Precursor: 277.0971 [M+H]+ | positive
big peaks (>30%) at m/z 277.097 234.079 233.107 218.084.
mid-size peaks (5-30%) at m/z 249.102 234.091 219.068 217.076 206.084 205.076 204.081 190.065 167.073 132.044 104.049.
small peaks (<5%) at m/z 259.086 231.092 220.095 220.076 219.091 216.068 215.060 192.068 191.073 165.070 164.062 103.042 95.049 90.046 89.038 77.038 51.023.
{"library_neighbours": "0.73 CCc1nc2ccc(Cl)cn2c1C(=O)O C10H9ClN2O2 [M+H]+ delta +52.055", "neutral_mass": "276.0899", "formula": "C17H12N2O2", "fragments": "249.102 C16H13N2O+; 234.079 C15H10N2O+; 233.107 C16H13N2+; 218.084 C15H10N2+; 205.076 C14H9N2+", "groups": "benzene ring; indole", "smiles": "Cn1c(O)c(C2=c3ccccc3=NC2=O)c2ccccc21", "name": "Meisoindigo", "instrument": "Orbitrap ID-X, MSn scans merged into one pseudo-MS2", "collision_energy": "stepped or merged NCE 20/40/45/60"}
